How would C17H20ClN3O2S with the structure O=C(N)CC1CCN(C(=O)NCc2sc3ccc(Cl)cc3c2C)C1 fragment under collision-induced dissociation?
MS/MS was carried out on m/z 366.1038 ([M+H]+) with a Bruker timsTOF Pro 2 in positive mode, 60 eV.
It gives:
195.004 (45), 162.026 (21), 160.035 (100), 159.027 (11), 155.082 (8), 128.062 (6), 115.055 (23), 112.076 (13), 70.065 (6), 69.070 (6)
CCS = 183.4
